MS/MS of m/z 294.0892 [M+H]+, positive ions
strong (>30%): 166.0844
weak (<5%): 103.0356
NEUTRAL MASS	293.0810
FORMULA	C11H14F3N3OS
FRAGMENTS	166.0844 C7H11F3N+
GROUPS	amide; tertiary amine; piperidine; thiazole; trifluoromethyl
SMILES	O=C(CN1CCCC(C(F)(F)F)C1)Nc1nccs1
NAME	N-(1,3-thiazol-2-yl)-2-[3-(trifluoromethyl)piperidin-1-yl]acetamide
INSTRUMENT	Bruker timsTOF Pro 2
COLLISION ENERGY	40 eV
CCS	159.2
